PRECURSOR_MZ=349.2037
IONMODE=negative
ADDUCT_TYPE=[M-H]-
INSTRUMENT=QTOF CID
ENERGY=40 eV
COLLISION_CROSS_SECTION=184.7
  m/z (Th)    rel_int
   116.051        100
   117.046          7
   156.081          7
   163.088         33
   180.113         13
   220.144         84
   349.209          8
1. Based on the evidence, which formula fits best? C21H26N4O
2. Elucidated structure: Cc1nn(C)c(C)c1C(C)C(=O)N1CCCC1C(C#N)c1ccccc1
